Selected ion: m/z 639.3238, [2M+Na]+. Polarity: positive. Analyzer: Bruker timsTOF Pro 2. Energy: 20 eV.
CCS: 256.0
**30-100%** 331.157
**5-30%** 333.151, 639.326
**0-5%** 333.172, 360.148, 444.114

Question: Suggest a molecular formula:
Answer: C15H24N4OS
Question: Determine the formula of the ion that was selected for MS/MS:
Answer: C30H48N8NaO2S2+
Question: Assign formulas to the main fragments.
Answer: 331.157 C15H24N4NaOS+
